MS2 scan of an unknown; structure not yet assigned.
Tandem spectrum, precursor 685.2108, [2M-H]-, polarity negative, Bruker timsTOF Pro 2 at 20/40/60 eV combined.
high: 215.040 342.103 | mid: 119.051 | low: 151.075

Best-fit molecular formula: C15H21NO6S
Give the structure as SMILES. COCc1ccc(OC)c(S(=O)(=O)N2CCCCC2C(=O)O)c1
Identity: 1-[2-methoxy-5-(methoxymethyl)benzenesulfonyl]piperidine-2-carboxylic acid
